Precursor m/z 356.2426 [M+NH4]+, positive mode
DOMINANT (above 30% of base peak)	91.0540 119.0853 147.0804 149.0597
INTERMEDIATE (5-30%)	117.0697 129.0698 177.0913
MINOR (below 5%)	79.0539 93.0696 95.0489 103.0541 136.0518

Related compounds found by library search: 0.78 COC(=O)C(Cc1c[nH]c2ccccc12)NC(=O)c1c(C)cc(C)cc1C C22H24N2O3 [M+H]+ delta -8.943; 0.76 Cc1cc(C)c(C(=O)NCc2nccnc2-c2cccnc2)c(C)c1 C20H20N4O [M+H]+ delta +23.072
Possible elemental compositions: C13H23FN10 (-1.0 ppm), C19H30O5 (-1.6 ppm), C20H31FOS (+2.4 ppm), C12H27FN6O4 (+2.9 ppm), C12H30N6O3S (-3.7 ppm); 11 CHNOPSFCl formulas within 5 ppm
What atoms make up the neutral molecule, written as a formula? C19H30O5
Indicative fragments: 91.0540 = benzyl/tropylium
Compound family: Benzodioxoles
Common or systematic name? Piperonyl butoxide
Which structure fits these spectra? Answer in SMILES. CCCCOCCOCCOCc1cc2c(cc1CCC)OCO2
Instrument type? Orbitrap ID-X
Which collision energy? 60% (normalized)
